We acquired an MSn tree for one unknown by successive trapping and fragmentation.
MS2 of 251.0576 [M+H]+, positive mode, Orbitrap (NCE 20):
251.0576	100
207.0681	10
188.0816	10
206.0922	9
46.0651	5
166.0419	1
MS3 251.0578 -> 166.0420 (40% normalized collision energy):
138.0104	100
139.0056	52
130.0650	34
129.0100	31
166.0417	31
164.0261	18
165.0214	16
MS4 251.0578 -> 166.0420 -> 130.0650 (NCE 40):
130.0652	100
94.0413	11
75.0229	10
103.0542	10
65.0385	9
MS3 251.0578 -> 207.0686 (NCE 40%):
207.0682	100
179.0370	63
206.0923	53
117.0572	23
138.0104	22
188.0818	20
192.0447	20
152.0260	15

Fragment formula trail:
C12H12ClN2O2+ -(CO2)-> C11H12ClN2+
Question: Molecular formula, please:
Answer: C12H11ClN2O2
Question: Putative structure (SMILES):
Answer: CCc1c(C(=O)O)cnn1-c1ccccc1Cl
